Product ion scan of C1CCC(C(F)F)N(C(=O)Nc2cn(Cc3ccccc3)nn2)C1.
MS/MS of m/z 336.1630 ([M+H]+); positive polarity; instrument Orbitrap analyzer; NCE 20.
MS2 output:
m/z 136.0931 intensité 100; m/z 201.0771 intensité 49; m/z 336.1629 intensité 47; m/z 91.0541 intensité 31; m/z 162.0725 intensité 7; m/z 173.0711 intensité 2
